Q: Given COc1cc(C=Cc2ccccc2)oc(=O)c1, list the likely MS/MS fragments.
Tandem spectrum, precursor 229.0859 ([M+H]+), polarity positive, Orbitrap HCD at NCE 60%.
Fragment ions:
strong: [103.054 [C8H7+] 141.069 131.049 115.054 152.062 [C12H8+] 68.997]
medium: [168.057 [C12H8O+] 169.064 [C12H9O+]]
